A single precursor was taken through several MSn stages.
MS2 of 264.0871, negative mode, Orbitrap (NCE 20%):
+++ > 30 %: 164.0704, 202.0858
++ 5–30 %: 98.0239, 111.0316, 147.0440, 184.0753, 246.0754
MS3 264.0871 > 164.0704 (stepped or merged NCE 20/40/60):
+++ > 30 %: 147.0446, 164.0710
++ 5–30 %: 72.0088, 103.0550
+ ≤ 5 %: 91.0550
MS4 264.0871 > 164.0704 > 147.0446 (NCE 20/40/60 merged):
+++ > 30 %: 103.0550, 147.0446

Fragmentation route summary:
C13H14NO5- -(C4H4O3)-> C9H10NO2- -(H3N)-> C9H7O2-
By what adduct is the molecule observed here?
[M-H]-
Formula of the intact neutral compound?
C13H15NO5
SMILES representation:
O=C(O)CCC(=O)NC(Cc1ccccc1)C(=O)O
Known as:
Succinic acid L-phenylalanine
